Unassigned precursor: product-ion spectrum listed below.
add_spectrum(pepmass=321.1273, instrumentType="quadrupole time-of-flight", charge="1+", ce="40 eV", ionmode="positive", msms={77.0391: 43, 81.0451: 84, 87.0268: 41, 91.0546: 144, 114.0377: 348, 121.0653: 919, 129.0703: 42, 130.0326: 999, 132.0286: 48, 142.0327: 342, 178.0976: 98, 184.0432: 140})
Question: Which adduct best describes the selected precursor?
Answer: [M+H]+
Question: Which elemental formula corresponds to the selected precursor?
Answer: C16H21N2O3S+
Question: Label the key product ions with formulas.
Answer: 184.0432 C8H10NO2S+; 142.0327 C6H8NOS+; 130.0326 C5H8NOS+; 121.0653 C8H9O+; 114.0377 C5H8NS+; 91.0546 C7H7+; 77.0391 C6H5+
Question: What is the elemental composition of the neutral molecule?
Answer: C16H20N2O3S
Question: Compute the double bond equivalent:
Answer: 8
Question: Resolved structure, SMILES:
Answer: COc1cccc(CNC(=O)CCn2c(C)c(C)sc2=O)c1
